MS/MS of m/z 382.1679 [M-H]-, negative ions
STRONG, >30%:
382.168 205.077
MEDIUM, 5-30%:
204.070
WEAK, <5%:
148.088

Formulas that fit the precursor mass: C23H21N5O (+1.5 ppm), C14H30ClN5O3S (-1.6 ppm), C15H31ClN3O4P (+2.9 ppm), C22H25NO5 (+5.0 ppm), C15H28F2N3O4P (-8.8 ppm); 64 CHNOPSFCl formulas within 10 ppm. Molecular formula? C23H21N5O. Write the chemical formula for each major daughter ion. 205.077 C14H9N2-, 204.070 C14H8N2-. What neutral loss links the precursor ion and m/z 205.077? C9H11N3O. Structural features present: amide, benzene ring, pyridine, pyrazole. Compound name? N-[(3-cyclopropyl-1-methyl-1H-pyrazol-5-yl)methyl]-2-(pyridin-4-yl)quinoline-4-carboxamide. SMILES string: Cn1nc(C2CC2)cc1CNC(=O)c1cc(-c2ccncc2)nc2ccccc12. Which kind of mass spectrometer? Bruker timsTOF Pro 2. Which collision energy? 20/40/60 eV combined. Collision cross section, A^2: 211.0.
